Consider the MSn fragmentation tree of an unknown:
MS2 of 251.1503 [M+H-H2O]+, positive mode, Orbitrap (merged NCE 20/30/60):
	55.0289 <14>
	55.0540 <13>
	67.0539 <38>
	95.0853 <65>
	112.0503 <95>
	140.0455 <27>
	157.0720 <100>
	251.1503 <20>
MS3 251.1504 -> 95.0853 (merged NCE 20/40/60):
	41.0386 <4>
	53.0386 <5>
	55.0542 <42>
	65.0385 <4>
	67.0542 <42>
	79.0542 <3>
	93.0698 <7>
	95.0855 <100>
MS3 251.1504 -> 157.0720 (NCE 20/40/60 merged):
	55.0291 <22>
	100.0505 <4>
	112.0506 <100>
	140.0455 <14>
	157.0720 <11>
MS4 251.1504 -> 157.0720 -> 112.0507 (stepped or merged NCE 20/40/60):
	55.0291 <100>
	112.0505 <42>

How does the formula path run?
C12H19N4O2+ -(C5H8N4O2)-> C7H11+
C12H19N4O2+ -(C7H10)-> C5H9N4O2+ -(CH3NO)-> C4H6N3O+
Formula: C12H20N4O3
Smiles: Cn1cnn(CC(=O)NCC2(O)CCCCC2)c1=O
